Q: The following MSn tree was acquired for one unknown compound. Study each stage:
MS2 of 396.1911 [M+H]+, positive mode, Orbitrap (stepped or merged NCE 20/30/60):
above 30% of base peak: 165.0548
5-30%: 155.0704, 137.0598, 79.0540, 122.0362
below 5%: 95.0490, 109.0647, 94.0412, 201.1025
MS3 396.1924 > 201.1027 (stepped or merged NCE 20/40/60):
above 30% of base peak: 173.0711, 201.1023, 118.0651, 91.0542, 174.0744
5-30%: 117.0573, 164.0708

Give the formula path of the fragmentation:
C22H26N3O4+ -(C10H13NO3)-> C12H13N2O+
FORMULA: C22H25N3O4
SMILES: COc1ccc(C(=O)N2CCN(c3ccc4c(c3)CCC(=O)N4)CC2)cc1OC
NAME: vesnarinone
